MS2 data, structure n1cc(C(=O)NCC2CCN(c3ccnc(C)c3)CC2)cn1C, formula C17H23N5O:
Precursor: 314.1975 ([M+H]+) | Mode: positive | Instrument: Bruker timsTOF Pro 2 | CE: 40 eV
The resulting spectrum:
# Mass;INTENSITY;ion
93.058;4;C6H7N+
109.040;100;C5H5N2O+
121.076;5;C7H9N2+
122.084;7;C7H10N2+
134.085;2;C8H10N2+
135.092;2;C8H11N2+
147.092;5;C9H11N2+
161.107;2;C10H13N2+
175.124;5;C11H15N2+
189.140;12;C12H17N2+
206.166;4;C12H20N3+
232.146;3;C13H18N3O+
314.198;49;C17H24N5O+
